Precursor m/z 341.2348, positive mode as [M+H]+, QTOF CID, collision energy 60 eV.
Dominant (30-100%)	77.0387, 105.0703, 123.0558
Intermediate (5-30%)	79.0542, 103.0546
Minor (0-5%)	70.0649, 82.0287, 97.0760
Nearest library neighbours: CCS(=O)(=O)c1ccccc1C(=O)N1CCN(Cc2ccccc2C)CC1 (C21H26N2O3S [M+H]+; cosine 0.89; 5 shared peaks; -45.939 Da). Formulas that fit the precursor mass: C19H33ClN2O (-1.8 ppm), C20H28N4O (+3.6 ppm), C10H26F2N10O (+4.7 ppm), C14H33FN4O2S (-9.7 ppm); 19 CHNOPSFCl formulas within 10 ppm. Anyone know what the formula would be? C20H28N4O. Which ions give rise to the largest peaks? 123.0558 C6H7N2O+, 105.0703 C8H9+, 77.0387 C6H5+. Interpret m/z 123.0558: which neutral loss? C14H22N2. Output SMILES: CCN(C(=O)c1cc(C)nn1C)C1CCN(C(C)c2ccccc2)C1.
